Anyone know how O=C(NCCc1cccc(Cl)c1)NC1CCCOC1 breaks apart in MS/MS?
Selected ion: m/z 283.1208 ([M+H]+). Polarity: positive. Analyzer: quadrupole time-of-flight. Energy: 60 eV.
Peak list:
strong (>30%): 103.0549 77.0391
medium (5-30%): 139.0315 102.0919 102.0468 85.0653 84.0811
weak (<5%): 67.0546
Collision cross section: 159.0
